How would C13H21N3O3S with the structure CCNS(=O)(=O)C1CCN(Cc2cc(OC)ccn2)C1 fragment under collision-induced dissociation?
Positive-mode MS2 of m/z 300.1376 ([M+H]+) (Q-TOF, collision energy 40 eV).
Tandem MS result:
(191.1185, 45) C11H15N2O+
(161.0967, 16)
(151.0873, 23) C8H11N2O+
(123.0683, 100) C7H9NO+
(122.0605, 66) C7H8NO+
(121.0652, 26)
(110.0604, 18) C6H8NO+
(82.0654, 31) C5H8N+
CCS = 164.5
